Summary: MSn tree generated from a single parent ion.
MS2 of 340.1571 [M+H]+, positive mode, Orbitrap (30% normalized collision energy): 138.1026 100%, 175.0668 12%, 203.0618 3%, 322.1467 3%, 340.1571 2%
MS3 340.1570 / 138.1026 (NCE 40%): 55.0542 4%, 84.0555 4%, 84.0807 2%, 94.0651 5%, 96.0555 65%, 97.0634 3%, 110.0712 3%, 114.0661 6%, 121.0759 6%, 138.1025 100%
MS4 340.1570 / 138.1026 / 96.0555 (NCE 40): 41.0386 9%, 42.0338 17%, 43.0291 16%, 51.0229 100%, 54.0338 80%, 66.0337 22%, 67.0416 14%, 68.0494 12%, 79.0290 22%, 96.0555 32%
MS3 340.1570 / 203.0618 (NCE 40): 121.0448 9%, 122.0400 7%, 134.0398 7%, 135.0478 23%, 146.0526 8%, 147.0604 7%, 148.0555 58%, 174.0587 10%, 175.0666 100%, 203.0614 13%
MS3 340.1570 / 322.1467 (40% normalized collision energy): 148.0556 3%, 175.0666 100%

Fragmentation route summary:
C18H19FN5O+, minus C11H7FN2O gives C7H12N3+, minus C3H6 gives C4H6N3+
C18H19FN5O+, minus C7H11N3 gives C11H8FN2O+
C18H19FN5O+, minus H2O gives C18H17FN5+
FORMULA	C18H18FN5O
SMILES	O=C(Cc1ccn(-c2ccc(F)cc2)n1)Nc1cc2n(n1)CCCC2
